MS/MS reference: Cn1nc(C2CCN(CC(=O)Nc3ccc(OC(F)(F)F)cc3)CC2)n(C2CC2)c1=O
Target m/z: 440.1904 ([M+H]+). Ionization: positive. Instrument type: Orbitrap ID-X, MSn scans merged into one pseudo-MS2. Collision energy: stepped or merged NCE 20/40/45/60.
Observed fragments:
mz=41.0386 y=0.14
mz=42.0338 y=0.11
mz=53.0385 y=0.23
mz=70.0650 y=0.17
mz=96.0806 y=0.44
mz=112.0504 y=0.13
mz=150.0660 y=0.43
mz=151.0738 y=0.10
mz=152.0816 y=0.91
mz=192.1129 y=1.00
mz=235.1553 y=0.59
mz=440.1900 y=0.16
